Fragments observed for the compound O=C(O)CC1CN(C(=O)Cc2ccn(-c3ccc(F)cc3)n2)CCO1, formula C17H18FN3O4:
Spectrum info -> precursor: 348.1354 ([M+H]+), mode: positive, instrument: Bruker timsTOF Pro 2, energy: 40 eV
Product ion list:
85.0293 2
86.0613 9
100.0772 3
110.0606 3
111.0927 3
128.0715 11
135.0486 3
146.0819 6
148.0563 6
175.0673 100
203.0624 8
CCS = 183.5
